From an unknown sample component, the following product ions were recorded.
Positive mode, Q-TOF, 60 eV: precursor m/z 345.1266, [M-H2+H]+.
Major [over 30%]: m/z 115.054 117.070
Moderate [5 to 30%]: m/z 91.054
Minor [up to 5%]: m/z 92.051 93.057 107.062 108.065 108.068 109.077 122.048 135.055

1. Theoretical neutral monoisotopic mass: 346.1351
2. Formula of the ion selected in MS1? C18H21N2O3S+
3. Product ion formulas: 117.070 C9H9+; 115.054 C9H7+; 91.054 C7H7+
4. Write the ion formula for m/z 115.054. C9H7+
5. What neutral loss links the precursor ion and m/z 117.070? C9H12N2O3S
6. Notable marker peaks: 91.054 = benzyl/tropylium
7. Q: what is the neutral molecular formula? C18H22N2O3S
8. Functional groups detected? methoxy, aniline nitrogen, sulfonamide, benzene ring
9. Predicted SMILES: COc1cc(NC2CCc3ccccc32)ccc1NS(=O)(=O)CC
